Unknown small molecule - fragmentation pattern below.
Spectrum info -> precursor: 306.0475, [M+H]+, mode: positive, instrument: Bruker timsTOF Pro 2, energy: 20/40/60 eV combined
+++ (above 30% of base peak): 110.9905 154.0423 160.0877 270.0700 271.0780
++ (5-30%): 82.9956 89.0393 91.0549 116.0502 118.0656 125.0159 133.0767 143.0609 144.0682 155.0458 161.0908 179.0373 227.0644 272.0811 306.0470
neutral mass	305.0390
precursor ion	C14H13ClN3OS+
fragments	271.0780 C14H13N3OS+; 160.0877 C9H10N3+; 154.0423 C8H9ClN+
neutral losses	Cl (a chlorine radical) to 271.0780
diagnostic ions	125.0159 = chlorobenzyl
formula	C14H12ClN3OS
rdbe	10
groups	aniline nitrogen, benzene ring, thiophene, aryl chloride
smiles	Cc1c(Cl)cccc1NCc1noc(-c2cccs2)n1
name	3-chloro-2-methyl-N-{[5-(thiophen-2-yl)-1,2,4-oxadiazol-3-yl]methyl}aniline
